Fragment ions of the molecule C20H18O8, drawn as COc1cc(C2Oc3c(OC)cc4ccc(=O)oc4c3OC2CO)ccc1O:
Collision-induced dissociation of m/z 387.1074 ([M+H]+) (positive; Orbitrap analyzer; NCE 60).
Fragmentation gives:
strong (>30%): 102.046 [C8H6+] 130.041 [C9H6O+] 131.049 [C9H7O+] 145.065 [C10H9O+] 147.044 [C9H7O2+] 162.067 [C10H10O2+]
medium (5-30%): 95.049 [C6H7O+] 103.054 [C8H7+] 119.049 [C8H7O+] 123.044 [C7H7O2+] 179.034 [C9H7O4+] 221.060
